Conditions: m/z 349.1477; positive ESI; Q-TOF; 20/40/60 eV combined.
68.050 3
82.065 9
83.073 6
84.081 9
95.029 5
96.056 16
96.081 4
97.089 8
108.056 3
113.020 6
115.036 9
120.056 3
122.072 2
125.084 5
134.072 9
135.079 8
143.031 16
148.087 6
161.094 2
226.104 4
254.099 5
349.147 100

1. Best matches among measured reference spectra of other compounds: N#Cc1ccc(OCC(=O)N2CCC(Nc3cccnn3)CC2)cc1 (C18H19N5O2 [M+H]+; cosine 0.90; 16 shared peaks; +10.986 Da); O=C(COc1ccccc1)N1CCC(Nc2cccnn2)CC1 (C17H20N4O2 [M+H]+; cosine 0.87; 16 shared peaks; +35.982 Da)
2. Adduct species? [M+H]+
3. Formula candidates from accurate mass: C17H18F2N4O2 (+1.8 ppm), C10H26FN4O4PS (+2.2 ppm), C11H23ClF2N4O4 (+8.1 ppm), C10H23F2N4O5P (+8.6 ppm), C17H23F3O2S (+9.6 ppm); 74 CHNOPSFCl formulas within 10 ppm
4. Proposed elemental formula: C17H18F2N4O2
5. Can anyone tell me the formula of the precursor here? C17H19F2N4O2+
6. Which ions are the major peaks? 143.031 C7H5F2O+, 134.072 C7H8N3+, 96.056 C4H6N3+
7. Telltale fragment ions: 84.081 = tetrahydropyridinium (piperidine type)
8. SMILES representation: O=C(COc1ccc(F)cc1F)N1CCC(Nc2cccnn2)CC1
